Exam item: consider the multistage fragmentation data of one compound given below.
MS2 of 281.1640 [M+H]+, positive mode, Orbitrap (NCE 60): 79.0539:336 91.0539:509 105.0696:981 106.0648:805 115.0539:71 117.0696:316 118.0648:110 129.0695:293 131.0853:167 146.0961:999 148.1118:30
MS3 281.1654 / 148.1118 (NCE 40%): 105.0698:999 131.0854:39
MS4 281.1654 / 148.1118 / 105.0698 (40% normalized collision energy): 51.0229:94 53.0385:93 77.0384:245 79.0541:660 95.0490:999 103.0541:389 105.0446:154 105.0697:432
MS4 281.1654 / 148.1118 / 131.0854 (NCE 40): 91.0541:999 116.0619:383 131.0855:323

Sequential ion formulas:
C18H21N2O+, minus C8H7NO gives C10H14N+, minus C2H5N gives C8H9+
C18H21N2O+, minus C8H7NO gives C10H14N+, minus H3N gives C10H11+
formula	C18H20N2O
smiles	c1ccccc1C(N)C(=O)N1CCCc2ccccc2C1
